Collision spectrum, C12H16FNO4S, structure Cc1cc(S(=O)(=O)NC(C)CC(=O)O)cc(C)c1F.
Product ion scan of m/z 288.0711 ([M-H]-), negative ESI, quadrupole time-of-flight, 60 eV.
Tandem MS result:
Tall [30-100%] at m/z 78.974 [HNO2S-] 79.982 [H2NO2S-] 138.073.
Medium [5-30%] at m/z 63.963 [O2S-] 77.966 [NO2S-] 139.056 202.035 [C8H9FNO2S-].
Short [0-5%] at m/z 118.066.
CCS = 162.9
